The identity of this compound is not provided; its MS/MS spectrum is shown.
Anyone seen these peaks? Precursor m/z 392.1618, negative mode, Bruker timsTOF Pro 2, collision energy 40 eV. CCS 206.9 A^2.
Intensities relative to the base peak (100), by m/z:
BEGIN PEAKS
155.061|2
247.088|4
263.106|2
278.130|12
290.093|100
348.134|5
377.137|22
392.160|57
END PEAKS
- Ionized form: [M-H]-
- what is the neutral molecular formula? C22H23N3O4
- Annotated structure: c1(NC(=O)C2COCCO2)cc(-c2cccc(OC)c2)nn1-c1ccc(C)cc1
- Known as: N-[3-(3-methoxyphenyl)-1-(4-methylphenyl)-1H-pyrazol-5-yl]-1,4-dioxane-2-carboxamide
